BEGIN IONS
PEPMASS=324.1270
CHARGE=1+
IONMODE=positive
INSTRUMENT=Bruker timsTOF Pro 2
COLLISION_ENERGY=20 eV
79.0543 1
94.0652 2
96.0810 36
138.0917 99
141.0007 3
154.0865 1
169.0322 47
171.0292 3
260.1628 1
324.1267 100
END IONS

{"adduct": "[M+H]+", "formula": "C16H21NO4S", "smiles": "CCOc1ccc(S(=O)(=O)Cc2ncc(C(C)(C)C)o2)cc1"}
